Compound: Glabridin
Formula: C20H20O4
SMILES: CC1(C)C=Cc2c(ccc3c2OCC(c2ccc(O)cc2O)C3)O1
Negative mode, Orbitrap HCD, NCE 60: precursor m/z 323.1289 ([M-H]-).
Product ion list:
+++ [>30%] at m/z 135.0448 [C8H7O2-]	107.0498 [C7H7O-]	201.0916 [C13H13O2-]	91.0549 [C7H7-]	109.0290 [C6H5O2-]	79.0548 [C6H7-].
++ [5-30%] at m/z 185.0603 [C12H9O2-]	121.0291 [C7H5O2-]	65.0392 [C5H5-]	187.0761 [C12H11O2-]	93.0341 [C6H5O-]	105.0706 [C8H9-]	175.0762 [C11H11O2-]	186.0682 [C12H10O2-]	41.0029 [C2HO-]	183.0809 [C13H11O-]	213.0916 [C14H13O2-]	157.1020 [C12H13-]	147.0448 [C9H7O2-]	155.0864 [C12H11-].
